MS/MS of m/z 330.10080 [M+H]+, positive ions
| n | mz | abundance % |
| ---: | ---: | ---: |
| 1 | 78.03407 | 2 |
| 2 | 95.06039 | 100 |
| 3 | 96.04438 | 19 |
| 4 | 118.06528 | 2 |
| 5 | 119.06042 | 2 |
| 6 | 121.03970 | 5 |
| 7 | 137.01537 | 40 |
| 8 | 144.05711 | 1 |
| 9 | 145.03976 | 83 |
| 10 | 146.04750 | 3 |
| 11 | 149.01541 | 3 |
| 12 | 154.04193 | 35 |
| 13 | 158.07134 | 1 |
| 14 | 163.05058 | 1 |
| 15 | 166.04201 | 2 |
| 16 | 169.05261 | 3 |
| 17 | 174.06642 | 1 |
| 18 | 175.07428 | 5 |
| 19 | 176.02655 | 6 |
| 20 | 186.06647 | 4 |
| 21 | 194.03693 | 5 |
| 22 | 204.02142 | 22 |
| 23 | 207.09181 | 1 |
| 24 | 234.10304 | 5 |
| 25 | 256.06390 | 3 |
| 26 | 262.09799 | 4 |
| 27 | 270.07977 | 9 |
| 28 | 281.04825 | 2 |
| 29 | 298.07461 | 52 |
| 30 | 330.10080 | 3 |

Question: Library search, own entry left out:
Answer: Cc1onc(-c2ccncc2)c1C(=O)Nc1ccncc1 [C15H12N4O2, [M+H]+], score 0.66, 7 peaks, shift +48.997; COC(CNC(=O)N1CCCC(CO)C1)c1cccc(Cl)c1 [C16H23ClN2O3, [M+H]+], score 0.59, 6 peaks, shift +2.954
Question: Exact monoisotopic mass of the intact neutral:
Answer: 329.0931
Question: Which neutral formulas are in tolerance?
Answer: C17H16ClN3O2 (+1.3 ppm), C9H20ClN5O4S (+3.3 ppm), C15H15N5O2S (-3.4 ppm), C13H14F3N5S (+4.0 ppm); 29 CHNOPSFCl formulas within 5 ppm
Question: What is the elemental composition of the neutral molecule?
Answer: C17H16ClN3O2
Question: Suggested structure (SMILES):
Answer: c1ccc2nc(NCC(OC)c3ccccc3Cl)cc(=O)n2c1
Question: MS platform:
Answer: Orbitrap ID-X
Question: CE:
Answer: NCE 45%
